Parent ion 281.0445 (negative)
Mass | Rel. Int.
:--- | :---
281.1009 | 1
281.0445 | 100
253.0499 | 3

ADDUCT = [M-H]-
NEUTRAL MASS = 282.0528
CANDIDATE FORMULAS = C9H12F6OS (+1.7 ppm), C7H9F3N6OS (+2.5 ppm), C10H3FN10 (-3.0 ppm), C16H10O5 (-3.7 ppm); 28 CHNOPSFCl formulas within 5 ppm
FORMULA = C16H10O5
CLASS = Phenylpropanoids and polyketides / Isoflavonoids
SMILES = O=c1c(-c2ccc3c(c2)OCO3)coc2cc(O)ccc12
NAME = Pseudobaptigenin
REPORTED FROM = Trifolium pratense, Spatholobus suberectus, Dalbergia spruceana, among others
INSTRUMENT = Orbitrap ID-X
COLLISION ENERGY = NCE 20
